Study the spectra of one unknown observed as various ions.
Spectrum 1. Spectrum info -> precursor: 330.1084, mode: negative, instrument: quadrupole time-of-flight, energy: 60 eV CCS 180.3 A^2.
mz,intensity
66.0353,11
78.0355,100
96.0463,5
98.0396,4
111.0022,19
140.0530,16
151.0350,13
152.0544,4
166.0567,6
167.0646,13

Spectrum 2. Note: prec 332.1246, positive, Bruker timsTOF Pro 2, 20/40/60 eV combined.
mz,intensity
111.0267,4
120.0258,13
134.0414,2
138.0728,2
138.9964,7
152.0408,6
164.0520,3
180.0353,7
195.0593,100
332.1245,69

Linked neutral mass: 331.1157 from 330.1084 as [M-H]-, 331.1173 from 332.1246 as [M+H]+
1. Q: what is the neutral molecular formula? C14H19F2N3O2S
2. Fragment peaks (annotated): from the [M+H]+ precursor, 152.0408 C7H8N2S+, 138.9964 C5H3N2OS+, 120.0258 C4H4F2NO+
3. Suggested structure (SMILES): CC1(C)CCc2sc(NC(=O)N3CCOCC(F)(F)C3)nc21
